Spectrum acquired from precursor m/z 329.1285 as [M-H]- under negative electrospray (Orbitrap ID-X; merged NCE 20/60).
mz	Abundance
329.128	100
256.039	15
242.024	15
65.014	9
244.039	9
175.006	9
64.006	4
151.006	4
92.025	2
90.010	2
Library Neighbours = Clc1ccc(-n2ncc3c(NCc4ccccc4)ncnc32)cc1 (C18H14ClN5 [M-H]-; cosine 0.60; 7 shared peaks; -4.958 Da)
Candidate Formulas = C11H24FN2O6P (+0.5 ppm), C16H19ClN6 (-0.6 ppm), C14H28Cl2O4 (-2.1 ppm), C12H25F2N2O2PS (+4.6 ppm); 30 CHNOPSFCl formulas within 5 ppm
Formula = C16H19ClN6
Smiles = CN(C)CCCNc1ncnc2c1cnn2-c1ccc(Cl)cc1
